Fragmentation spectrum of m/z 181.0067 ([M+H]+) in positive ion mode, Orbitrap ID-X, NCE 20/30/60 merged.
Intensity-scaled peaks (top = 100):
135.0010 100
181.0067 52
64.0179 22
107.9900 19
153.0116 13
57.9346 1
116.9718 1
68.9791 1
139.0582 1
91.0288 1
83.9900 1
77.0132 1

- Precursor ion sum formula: C7H5N2O2S+
- What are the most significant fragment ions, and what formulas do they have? 153.0116 C6H5N2OS+; 135.0010 C6H3N2S+
- From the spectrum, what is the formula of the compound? C7H4N2O2S
- What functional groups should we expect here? carboxylic acid; thiophene; pyrimidine
- Suggested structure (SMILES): O=C(O)c1ncnc2sccc12
